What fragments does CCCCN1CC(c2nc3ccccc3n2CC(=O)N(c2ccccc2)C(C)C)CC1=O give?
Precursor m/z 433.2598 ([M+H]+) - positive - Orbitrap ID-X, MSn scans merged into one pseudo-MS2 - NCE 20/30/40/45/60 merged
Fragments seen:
44.0494	150	C2H6N+
57.0698	25	C4H9+
86.0961	104	C5H12N+
106.0650	153	C7H8N+
134.0598	197	C8H8NO+
134.0963	39	C9H12N+
173.0710	65	C10H9N2O+
306.1239	170	C18H16N3O2+
348.1701	999	C21H22N3O2+
433.2594	652	C26H33N4O2+
